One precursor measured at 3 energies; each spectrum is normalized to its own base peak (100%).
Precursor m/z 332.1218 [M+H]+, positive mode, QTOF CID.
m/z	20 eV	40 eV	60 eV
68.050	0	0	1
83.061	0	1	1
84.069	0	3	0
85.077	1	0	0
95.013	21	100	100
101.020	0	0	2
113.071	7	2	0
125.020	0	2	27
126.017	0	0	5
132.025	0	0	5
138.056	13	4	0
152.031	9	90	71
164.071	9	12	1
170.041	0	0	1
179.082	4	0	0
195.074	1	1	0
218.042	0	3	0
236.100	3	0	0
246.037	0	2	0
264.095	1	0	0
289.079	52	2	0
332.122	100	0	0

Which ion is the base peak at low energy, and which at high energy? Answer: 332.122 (C17H16F2N3O2+) and 95.013 (C5H3O2+), respectively.
Fragments	289.079 C15H11F2N2O2+, 164.071 C9H10NO2+, 152.031 C8H4F2N+, 138.056 C7H8NO2+, 125.020 C7H3F2+, 95.013 C5H3O2+
Formula	C17H15F2N3O2
Smiles	N#Cc1cc(CN2CCN(C(=O)c3ccco3)CC2)c(F)cc1F
